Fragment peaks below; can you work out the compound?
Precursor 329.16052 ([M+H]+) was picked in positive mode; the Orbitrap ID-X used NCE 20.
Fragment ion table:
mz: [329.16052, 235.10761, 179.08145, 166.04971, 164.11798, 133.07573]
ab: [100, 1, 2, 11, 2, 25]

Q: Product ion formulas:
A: 166.04971 C8H8NO3+; 133.07573 C8H9N2+
Q: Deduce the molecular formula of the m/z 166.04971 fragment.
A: C8H8NO3+
Q: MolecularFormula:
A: C17H20N4O3
Q: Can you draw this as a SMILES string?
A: COc1cc(=O)n(C)cc1C(=O)N(C)C1CN(c2ccccn2)C1
